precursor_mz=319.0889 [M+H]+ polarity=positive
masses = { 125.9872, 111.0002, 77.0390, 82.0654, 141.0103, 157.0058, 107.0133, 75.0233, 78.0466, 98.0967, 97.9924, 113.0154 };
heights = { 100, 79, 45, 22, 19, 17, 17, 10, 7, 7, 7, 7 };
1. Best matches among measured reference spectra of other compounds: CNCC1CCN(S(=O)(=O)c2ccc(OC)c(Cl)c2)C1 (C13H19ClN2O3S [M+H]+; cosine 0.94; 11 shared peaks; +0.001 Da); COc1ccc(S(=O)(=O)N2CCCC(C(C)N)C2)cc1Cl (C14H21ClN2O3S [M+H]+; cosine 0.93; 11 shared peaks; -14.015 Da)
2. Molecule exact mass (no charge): 318.0805
3. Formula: C13H19ClN2O3S
4. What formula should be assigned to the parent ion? C13H20ClN2O3S+
5. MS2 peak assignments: 141.0103 C7H6ClO+; 125.9872 C6H3ClO+; 111.0002 C6H4Cl+; 82.0654 C5H8N+; 77.0390 C6H5+
6. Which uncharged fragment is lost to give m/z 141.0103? C6H14N2O2S
7. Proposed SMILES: COc1ccc(S(=O)(=O)NCC2CCCNC2)cc1Cl
8. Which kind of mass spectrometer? Bruker timsTOF Pro 2
9. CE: 60 eV
10. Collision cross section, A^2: 175.7
